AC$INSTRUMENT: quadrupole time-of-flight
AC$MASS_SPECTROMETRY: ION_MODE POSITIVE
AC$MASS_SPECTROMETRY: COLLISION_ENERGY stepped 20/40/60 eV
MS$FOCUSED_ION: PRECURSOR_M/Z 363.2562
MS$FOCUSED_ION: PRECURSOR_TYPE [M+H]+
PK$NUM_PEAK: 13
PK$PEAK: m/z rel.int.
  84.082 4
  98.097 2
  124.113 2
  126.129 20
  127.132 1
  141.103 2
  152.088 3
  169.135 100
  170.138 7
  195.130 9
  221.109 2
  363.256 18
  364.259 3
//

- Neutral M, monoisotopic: 362.2482
- What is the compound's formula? C20H31FN4O
- Connectivity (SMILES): CCCN1CCC(NC(=O)N2CCN(c3ccccc3F)CC2C)CC1
